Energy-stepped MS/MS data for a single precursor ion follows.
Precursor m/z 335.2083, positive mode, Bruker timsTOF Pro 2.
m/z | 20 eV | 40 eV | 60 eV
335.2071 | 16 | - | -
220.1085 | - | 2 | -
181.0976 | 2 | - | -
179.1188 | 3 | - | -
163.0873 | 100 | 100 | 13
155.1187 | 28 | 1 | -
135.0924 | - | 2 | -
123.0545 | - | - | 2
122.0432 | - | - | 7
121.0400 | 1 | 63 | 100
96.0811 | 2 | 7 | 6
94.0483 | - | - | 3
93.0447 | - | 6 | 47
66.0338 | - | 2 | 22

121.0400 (C6H5N2O+) becomes the base peak at high energy, while 163.0873 (C9H11N2O+) holds that role at low energy.
Adduct: [M+H]+
Fragments: 163.0873 C9H11N2O+, 155.1187 C8H15N2O+, 121.0400 C6H5N2O+, 93.0447 C5H5N2+, 66.0338 C4H4N+
Formula: C17H26N4O3
Smiles: c1(C(=O)N2CCCC(O)(CC(=O)NC)C2)ccc(NC(C)C)nc1
